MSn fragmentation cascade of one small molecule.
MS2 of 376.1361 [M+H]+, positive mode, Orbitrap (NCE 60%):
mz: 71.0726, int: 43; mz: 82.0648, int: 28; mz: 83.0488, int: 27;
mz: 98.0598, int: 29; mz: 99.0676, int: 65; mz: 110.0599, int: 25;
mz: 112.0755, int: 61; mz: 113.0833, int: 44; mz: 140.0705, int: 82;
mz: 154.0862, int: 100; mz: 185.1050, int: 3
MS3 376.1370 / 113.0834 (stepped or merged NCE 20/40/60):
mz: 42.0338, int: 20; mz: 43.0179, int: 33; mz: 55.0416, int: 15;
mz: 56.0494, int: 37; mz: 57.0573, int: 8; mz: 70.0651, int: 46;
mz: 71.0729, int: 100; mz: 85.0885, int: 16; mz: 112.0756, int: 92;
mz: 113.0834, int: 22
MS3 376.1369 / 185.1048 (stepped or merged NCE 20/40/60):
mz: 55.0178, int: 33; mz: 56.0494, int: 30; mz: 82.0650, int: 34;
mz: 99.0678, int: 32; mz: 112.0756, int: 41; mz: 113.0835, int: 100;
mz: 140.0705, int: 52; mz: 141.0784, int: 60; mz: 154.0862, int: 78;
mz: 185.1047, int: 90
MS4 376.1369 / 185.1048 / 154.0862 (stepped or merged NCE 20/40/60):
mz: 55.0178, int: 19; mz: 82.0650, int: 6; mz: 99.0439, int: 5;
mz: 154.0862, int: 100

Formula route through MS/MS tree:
C17H21F3NO5+, minus C11H10F3O4 gives C6H11NO+
C17H21F3NO5+, minus C8H6F3O2 gives C9H15NO3+, minus CH3O gives C8H12NO2+
Formula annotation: C17H20F3NO5. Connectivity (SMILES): O=C(COc1ccccc1OCC(F)(F)F)N1CCOCC12CCOC2. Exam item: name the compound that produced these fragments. 1-{2,9-dioxa-6-azaspiro[4.5]decan-6-yl}-2-[2-(2,2,2-trifluoroethoxy)phenoxy]ethan-1-one.
